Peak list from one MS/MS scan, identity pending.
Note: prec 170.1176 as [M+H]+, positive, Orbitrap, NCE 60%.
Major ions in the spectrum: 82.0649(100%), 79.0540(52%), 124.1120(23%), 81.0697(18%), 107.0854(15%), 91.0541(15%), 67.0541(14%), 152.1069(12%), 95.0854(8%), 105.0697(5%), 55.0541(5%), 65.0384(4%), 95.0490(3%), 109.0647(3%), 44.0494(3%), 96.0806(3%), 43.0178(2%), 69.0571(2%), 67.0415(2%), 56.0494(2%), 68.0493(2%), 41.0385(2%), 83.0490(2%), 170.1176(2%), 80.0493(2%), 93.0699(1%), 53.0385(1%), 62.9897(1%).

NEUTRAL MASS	169.1103
PRECURSOR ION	C9H16NO2+
FRAGMENTS	152.1069 C9H14NO+; 124.1120 C8H14N+; 107.0854 C8H11+; 91.0541 C7H7+; 82.0649 C5H8N+; 81.0697 C6H9+; 79.0540 C6H7+; 67.0541 C5H7+
NEUTRAL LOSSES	H2O (water) to 152.1069, CH2O2 (formic acid (or H2O + CO)) to 124.1120, C4H8O2 (C4H8O2) to 82.0649
FORMULA	C9H15NO2
RDBE	3
GROUPS	carboxylic acid, secondary amine, pyrrolidine
SMILES	C12CC(C(=O)O)CCC1CCN2
